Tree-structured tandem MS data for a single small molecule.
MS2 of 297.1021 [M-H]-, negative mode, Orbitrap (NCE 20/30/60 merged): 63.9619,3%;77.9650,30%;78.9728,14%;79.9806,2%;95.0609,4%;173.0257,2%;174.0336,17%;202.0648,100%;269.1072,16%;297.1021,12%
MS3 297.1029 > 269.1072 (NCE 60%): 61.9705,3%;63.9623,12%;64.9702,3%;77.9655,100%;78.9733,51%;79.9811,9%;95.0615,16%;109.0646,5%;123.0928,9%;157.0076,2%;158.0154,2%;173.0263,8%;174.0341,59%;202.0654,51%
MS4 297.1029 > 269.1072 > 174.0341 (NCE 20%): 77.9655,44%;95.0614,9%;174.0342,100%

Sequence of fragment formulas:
C12H17N4O3S- -(CO)-> C11H17N4O2S- -(C6H9N)-> C5H8N3O2S-
{"formula": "C12H18N4O3S", "smiles": "O=S(=O)(NCCc1cnoc1)c1c(C)nn(CC)c1C"}
